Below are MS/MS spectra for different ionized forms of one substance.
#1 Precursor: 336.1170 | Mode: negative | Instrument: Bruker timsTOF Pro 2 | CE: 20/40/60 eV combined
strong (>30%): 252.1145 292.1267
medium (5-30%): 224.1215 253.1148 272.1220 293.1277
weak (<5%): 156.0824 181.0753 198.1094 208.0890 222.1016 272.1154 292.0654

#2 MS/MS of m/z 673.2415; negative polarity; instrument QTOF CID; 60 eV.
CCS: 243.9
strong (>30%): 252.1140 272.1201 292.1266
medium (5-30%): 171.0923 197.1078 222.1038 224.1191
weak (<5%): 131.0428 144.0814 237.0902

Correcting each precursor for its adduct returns 337.1243 from 336.1170 as [M-H]-; 337.1244 from 673.2415 as [2M-H]-.
{"formula": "C16H17F2N3O3", "fragments": "from the [2M-H]- precursor, 292.1266 C15H16F2N3O-, 272.1201 C15H15FN3O-, 252.1140 C15H14N3O-, 224.1191 C14H14N3-, 222.1038 C14H12N3-", "smiles": "Cn1ncc(C(=O)Nc2ccc(C(C)(C)C(=O)O)cc2)c1C(F)F", "name": "2-{4-[5-(difluoromethyl)-1-methyl-1H-pyrazole-4-amido]phenyl}-2-methylpropanoic acid"}
